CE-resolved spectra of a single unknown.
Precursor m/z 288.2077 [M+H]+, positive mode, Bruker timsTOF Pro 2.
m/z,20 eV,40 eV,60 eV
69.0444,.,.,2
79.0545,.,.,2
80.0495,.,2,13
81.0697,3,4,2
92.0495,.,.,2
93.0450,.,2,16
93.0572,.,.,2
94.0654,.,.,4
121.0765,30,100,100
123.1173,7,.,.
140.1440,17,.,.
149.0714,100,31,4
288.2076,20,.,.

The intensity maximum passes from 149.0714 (C8H9N2O+) at low energy to 121.0765 (C7H9N2+) at high energy.
{"fragments": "149.0714 C8H9N2O+; 140.1440 C9H18N+; 121.0765 C7H9N2+; 93.0450 C5H5N2+; 80.0495 C5H6N+", "formula": "C17H25N3O", "smiles": "Cc1nccc(CCC(=O)N2CC3(CCC3)C2C(C)C)n1"}
